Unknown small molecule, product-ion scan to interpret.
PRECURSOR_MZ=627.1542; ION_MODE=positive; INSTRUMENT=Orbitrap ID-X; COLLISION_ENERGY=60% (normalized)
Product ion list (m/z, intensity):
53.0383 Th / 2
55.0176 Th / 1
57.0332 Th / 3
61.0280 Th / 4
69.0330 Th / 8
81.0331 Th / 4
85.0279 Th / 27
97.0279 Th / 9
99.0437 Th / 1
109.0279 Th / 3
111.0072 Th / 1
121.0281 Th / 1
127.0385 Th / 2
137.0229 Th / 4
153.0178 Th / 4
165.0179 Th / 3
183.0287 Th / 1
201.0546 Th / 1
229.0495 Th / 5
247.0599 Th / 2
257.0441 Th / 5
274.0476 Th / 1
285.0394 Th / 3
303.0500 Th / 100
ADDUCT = [M+H]+
FORMULA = C27H30O17
GROUPS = phenol, alcohol, glycoside, benzene ring
SMILES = O=c1c(OC2OC(COC3OC(CO)C(O)C(O)C3O)C(O)C(O)C2O)c(-c2ccc(O)c(O)c2)oc2cc(O)cc(O)c12
NAME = Quercetin 3-gentiobioside
